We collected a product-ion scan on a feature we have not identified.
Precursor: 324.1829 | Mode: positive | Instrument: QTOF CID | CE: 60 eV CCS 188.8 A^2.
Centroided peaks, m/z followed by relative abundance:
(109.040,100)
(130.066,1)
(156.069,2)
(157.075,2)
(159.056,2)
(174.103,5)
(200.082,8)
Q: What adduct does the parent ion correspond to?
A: [M+H]+
Q: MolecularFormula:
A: C18H21N5O
Q: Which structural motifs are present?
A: amide; benzene ring; imidazole; pyrazole
Q: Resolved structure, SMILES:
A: Cc1ccc(-c2ncc[nH]2)cc1NC(=O)c1cc(C)n(C(C)C)n1
